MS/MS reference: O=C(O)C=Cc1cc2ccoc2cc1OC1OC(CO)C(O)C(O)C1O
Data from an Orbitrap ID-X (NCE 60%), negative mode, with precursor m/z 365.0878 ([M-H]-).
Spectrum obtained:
59.0133 7
130.0417 10
149.0600 8
159.0442 100
